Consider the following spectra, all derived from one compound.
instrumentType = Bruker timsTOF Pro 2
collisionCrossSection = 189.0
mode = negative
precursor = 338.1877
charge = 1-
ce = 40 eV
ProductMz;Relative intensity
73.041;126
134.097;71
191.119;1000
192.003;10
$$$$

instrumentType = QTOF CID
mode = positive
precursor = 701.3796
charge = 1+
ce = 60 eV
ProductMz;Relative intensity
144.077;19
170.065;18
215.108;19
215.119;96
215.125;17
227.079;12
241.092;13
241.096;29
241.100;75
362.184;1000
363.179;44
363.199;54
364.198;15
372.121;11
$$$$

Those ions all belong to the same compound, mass 339.1950 from 338.1877 as [M-H]-, 339.1952 from 701.3796 as [2M+Na]+.
Anyone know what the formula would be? C20H25N3O2
Fragment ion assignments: from the [M-H]- precursor, 191.119 C11H15N2O-; 134.097 C9H12N-; 73.041 C2H5N2O-
Suggested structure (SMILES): Cc1ccc(CNC(=O)NCC(=O)NCCCc2ccccc2)cc1
Name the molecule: 2-({[(4-methylphenyl)methyl]carbamoyl}amino)-N-(3-phenylpropyl)acetamide
